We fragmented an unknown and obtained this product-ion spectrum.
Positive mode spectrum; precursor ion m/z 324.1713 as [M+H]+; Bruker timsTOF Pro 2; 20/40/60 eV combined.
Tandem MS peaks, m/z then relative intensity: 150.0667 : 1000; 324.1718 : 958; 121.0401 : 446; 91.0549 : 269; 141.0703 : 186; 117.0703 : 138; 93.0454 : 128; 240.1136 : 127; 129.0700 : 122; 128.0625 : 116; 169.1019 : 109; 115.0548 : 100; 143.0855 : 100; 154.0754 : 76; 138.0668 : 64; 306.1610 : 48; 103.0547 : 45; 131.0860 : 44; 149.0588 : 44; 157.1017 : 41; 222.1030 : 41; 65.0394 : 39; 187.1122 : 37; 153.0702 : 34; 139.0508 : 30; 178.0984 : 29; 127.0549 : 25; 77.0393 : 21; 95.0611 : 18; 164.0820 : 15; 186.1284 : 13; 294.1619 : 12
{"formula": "C19H21N3O2", "name": "3-methyl-6-{3-phenyl-octahydropyrano[4,3-b]pyrrole-1-carbonyl}pyridazine", "smiles": "Cc1ccc(C(=O)N2CC(c3ccccc3)C3COCCC32)nn1"}
